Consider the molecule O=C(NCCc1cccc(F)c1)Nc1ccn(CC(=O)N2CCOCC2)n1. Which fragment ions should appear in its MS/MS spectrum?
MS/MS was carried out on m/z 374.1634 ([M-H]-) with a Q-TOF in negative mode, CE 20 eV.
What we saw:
strong (>30%): 209.1039 [C9H13N4O2-]
medium (5-30%): 122.0363 [C5H4N3O-] 374.1605 [C18H21FN5O3-] 94.0309 252.1098 [C10H14N5O3-] 81.0343 [C5H5O-] 94.0280 [C5H4NO-] 86.0613 [C4H8NO-] 94.0422
